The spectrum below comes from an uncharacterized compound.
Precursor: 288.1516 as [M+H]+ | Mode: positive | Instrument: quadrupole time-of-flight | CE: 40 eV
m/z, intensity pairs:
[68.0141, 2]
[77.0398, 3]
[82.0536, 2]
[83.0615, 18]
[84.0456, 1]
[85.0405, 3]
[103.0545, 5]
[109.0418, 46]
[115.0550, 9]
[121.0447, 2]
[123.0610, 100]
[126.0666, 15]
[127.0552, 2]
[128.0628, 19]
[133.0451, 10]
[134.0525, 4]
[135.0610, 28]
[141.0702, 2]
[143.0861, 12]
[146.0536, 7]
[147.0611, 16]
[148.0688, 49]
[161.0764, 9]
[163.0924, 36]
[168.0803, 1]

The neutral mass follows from [M+H]+ as 288.1516 - 1.0073 = 287.1443 Da.
Even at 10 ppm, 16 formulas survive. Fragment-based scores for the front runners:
C13H19F2N3O2 -0.7 ppm, 61%
C14H23FNO2P -2.5 ppm, 76%
C16H18FN3O +3.2 ppm, 80%
C9H15F2N9 +8.6 ppm, 71%
Fragment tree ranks C16H18FN3O first (+3.2 ppm, RDBE 9).
Subformula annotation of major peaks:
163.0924 C11H12F+, loss of C5H7N3O
148.0688 C10H9F+, loss of C6H10N3O
135.0610 C9H8F+, loss of C7H11N3O
123.0610 C8H8F+, loss of C8H11N3O
109.0418 C5H5N2O+, loss of C11H14FN
Give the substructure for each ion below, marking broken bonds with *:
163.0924 *C(c1ccc(F)c(C)c1)C1CC1
148.0688 *c1cc(C(*)C2CC2)ccc1F
123.0610 *C(*)c1ccc(F)c(C)c1
109.0418 *C(=O)c1cn[nH]c1C
Everything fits Cc1cc(C(NC(=O)c2cn[nH]c2C)C2CC2)ccc1F, a C16H18FN3O molecule.
